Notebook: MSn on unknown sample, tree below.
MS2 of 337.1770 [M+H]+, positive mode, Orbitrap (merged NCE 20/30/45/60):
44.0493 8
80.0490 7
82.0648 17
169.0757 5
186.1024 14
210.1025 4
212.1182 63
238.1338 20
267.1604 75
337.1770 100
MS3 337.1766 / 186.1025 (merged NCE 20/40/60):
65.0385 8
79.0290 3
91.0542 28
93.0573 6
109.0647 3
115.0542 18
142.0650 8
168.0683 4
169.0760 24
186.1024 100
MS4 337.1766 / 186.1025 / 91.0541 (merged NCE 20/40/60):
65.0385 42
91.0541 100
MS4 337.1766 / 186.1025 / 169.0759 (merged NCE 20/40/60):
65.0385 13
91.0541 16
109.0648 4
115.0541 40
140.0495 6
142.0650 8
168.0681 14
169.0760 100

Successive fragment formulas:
C18H21N6O+, minus C7H9N3O gives C11H12N3+, minus C4H5N3 gives C7H7+
C18H21N6O+, minus C7H9N3O gives C11H12N3+, minus H3N gives C11H9N2+
Question: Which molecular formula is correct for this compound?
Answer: C18H20N6O
Question: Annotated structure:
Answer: Cc1ccccc1-c1ccc(N2CCN(Cc3nnco3)CC2)nn1
